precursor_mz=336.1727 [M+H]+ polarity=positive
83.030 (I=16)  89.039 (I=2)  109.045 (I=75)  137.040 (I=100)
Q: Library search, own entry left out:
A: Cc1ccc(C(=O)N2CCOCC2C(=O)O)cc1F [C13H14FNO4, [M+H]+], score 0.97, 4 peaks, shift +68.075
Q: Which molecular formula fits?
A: C17H22FN3O3
Q: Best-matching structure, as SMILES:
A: COCCN1C(=O)NC2CN(C(=O)c3cc(C)ccc3F)CCC21
Q: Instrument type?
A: Bruker timsTOF Pro 2
Q: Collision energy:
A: 60 eV
